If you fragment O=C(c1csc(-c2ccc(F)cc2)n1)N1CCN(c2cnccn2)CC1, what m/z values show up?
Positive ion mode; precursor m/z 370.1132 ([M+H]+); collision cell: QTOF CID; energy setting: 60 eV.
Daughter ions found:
95.030 38 C6H4F+
107.030 55
122.040 40
134.041 732
146.041 62
151.002 152
178.013 999 C9H5FNS+
205.024 96 C10H6FN2S+
206.009 558 C10H5FNOS+
